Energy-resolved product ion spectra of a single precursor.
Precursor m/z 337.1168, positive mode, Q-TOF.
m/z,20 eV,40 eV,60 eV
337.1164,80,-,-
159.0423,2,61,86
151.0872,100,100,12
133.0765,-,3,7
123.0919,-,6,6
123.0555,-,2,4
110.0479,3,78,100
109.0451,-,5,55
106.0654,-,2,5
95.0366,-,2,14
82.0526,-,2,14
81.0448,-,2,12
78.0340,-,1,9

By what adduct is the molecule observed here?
[M+H]+
Can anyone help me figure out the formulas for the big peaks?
159.0423 C8H6F3+, 110.0479 C5H6N2O+, 109.0451 C7H6F+, 95.0366 C5H5NO+, 82.0526 C4H6N2+, 81.0448 C4H5N2+
What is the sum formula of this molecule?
C17H15F3N2O2
Give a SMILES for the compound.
c1ccc2c(n1)OC(C)CN2C(=O)Cc1ccccc1C(F)(F)F
Which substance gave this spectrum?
1-{3-methyl-1H,2H,3H-pyrido[2,3-b][1,4]oxazin-1-yl}-2-[2-(trifluoromethyl)phenyl]ethan-1-one
